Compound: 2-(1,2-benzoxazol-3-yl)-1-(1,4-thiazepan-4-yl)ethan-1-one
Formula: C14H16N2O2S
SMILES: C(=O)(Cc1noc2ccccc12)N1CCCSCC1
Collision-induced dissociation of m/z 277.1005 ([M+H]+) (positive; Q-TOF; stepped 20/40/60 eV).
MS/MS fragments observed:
data = [(277.099, 757, "C14H17N2O2S+"), (160.040, 247, "C9H6NO2+"), (132.045, 670, "C8H6NO+"), (130.040, 50), (118.068, 1000, "C5H12NS+"), (105.033, 27), (104.050, 230, "C7H6N+"), (102.034, 177, "C7H4N+"), (92.028, 27), (90.037, 94, "C3H8NS+"), (77.039, 335, "C6H5+"), (75.027, 27, "C3H7S+")]
